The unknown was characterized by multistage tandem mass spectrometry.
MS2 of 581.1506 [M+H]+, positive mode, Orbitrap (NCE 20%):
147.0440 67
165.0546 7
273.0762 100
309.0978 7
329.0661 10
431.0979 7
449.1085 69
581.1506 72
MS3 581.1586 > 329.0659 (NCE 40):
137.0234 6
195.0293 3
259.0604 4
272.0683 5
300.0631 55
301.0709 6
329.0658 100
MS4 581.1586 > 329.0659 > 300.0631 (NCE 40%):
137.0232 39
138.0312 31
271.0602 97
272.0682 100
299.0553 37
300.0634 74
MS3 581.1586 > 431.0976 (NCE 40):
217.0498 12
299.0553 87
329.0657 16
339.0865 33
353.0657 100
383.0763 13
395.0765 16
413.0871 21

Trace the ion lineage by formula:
C26H29O15+ -(C9H16O8)-> C17H13O7+ -(CHO)-> C16H12O6+
C26H29O15+ -(C5H10O5)-> C21H19O10+
1. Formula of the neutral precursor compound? C26H28O15
2. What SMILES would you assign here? O=c1cc(-c2ccc(O)c(O)c2)oc2c(C3OC(CO)C(O)C(O)C3OC3OCC(O)C(O)C3O)c(O)cc(O)c12
3. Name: 2''-O-beta-D-Xylopyranosylorientin
4. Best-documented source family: Ranunculaceae
